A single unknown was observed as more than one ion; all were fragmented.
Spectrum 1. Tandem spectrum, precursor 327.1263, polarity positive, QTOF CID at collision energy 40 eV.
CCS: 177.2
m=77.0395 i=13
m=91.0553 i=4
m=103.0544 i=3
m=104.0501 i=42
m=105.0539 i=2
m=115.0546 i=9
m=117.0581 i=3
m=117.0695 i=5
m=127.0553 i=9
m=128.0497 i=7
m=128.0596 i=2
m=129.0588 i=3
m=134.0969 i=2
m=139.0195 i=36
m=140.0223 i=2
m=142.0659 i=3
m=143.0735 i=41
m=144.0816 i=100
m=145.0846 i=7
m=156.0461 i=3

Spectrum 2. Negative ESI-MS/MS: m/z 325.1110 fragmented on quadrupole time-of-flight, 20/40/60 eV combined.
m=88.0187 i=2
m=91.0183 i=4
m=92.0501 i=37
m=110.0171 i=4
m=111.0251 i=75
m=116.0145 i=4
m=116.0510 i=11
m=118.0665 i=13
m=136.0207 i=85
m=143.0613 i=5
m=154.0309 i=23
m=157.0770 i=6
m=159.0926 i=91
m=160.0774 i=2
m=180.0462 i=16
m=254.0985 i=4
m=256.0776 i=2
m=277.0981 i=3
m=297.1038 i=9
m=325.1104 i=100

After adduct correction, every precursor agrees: 326.1190 from 327.1263 as [M+H]+; 326.1183 from 325.1110 as [M-H]-.
- Top-ranked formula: C17H15FN4O2
- Top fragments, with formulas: from the [M-H]- precursor, 180.0462 C9H7FNO2-, 154.0309 C7H5FNO2-, 136.0207 C7H3FNO-, 111.0251 C6H4FO-, 92.0501 C6H6N-
- Please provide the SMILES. CC(NC(=O)c1ccc(O)cc1F)c1cn(-c2ccccc2)nn1
